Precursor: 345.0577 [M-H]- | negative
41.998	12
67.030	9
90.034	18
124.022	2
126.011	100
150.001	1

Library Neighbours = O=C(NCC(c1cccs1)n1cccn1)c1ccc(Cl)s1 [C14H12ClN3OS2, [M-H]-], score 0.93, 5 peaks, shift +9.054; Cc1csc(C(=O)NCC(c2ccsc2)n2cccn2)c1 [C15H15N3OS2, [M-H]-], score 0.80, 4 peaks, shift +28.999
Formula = C16H15ClN4OS
Fragments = 90.034 C6H4N-, 67.030 C3H3N2-, 41.998 CNO-
Groups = urea, benzene ring, thiophene, pyrazole, aryl chloride
Smiles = O=C(NCC(c1ccsc1)n1cccn1)Nc1ccccc1Cl
Instrument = Orbitrap ID-X
Collision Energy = 60% (normalized)
